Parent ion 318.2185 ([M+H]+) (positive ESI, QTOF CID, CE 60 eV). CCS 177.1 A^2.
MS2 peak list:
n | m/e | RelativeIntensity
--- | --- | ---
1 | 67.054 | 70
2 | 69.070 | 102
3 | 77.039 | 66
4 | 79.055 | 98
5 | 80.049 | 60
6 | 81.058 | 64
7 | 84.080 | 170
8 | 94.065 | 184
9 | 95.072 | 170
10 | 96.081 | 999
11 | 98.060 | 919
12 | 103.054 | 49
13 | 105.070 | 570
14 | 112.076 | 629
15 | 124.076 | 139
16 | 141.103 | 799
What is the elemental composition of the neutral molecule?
C18H27N3O2
Structure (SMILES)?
Cc1ccccc1CC(C)NC(=O)CN1CCC(C(N)=O)CC1
